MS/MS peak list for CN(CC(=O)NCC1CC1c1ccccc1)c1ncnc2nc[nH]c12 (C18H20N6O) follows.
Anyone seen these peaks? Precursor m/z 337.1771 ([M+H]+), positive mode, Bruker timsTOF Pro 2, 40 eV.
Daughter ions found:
Abundant (>30%)	162.0779 [C7H8N5+]
Less abundant (5-30%)	91.0549 [C7H7+]; 131.0861 [C10H11+]; 135.0671; 190.0730 [C8H8N5O+]
Low abundance (<5%)	116.0628 [C9H8+]; 121.0515 [C5H5N4+]; 129.0703 [C10H9+]; 148.0624 [C6H6N5+]; 149.0698; 150.0778 [C6H8N5+]; 337.1773 [C18H21N6O+]
CCS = 174.8
